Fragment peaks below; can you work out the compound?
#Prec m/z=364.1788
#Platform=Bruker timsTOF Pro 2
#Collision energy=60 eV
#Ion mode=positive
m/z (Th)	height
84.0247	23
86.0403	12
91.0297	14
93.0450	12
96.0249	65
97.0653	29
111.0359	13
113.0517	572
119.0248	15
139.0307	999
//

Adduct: [M+H]+
Formula: C17H22FN5O3
Smiles: CC(C)c1noc(C(NC(=O)Nc2ccncc2F)C2CCOCC2)n1
